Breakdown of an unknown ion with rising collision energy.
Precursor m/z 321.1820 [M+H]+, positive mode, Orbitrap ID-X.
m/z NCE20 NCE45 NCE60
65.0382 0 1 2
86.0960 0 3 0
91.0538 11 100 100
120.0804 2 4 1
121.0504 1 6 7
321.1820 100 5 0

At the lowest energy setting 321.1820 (C18H21N6+) is the base peak; at the highest, 91.0538 (C7H7+) is.
Fragments: 91.0538 C7H7+
Formula: C18H20N6
Smiles: c1nc(N2CC3CN(Cc4ccccc4)CC3C2)c2cn[nH]c2n1
